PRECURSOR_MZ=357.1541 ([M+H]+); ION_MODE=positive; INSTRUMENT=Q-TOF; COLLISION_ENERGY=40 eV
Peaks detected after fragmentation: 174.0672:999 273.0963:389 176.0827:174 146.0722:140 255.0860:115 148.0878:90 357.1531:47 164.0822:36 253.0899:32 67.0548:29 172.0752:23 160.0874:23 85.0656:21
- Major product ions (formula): 273.0963 C11H12F3N4O+; 255.0860 C11H10F3N4+; 253.0899 C11H11F2N4O+
- Identify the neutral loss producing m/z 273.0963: C5H8O
- What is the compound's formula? C16H19F3N4O2
- How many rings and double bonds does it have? 8
- Known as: 1,3-dimethyl-N-(oxan-3-yl)-N-(2,2,2-trifluoroethyl)-1H-pyrazolo[3,4-b]pyridine-5-carboxamide
- Proposed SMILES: Cc1nn(C)c2ncc(C(=O)N(CC(F)(F)F)C3CCCOC3)cc12
